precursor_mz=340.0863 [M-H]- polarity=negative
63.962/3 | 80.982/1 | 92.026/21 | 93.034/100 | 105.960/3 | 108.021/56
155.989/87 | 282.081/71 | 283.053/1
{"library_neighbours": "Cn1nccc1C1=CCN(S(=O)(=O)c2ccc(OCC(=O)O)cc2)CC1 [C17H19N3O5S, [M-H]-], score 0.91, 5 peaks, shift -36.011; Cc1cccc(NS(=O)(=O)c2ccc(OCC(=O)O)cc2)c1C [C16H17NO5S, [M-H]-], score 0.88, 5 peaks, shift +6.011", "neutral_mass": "341.0933", "candidate_formulas": "C15H19NO6S (+0.8 ppm), C11H13ClFN9O (+5.9 ppm), C9H19ClF3N3O5 (-8.7 ppm); 78 CHNOPSFCl formulas within 10 ppm", "formula": "C15H19NO6S", "fragments": "282.081 C13H16NO4S-, 155.989 C6H4O3S-, 93.034 C6H5O-, 92.026 C6H4O-", "rdbe": "7", "smiles": "CC1(C)OCC2CC21NS(=O)(=O)c1ccc(OCC(=O)O)cc1", "instrument": "Bruker timsTOF Pro 2", "collision_energy": "40 eV", "ccs": "193.4"}
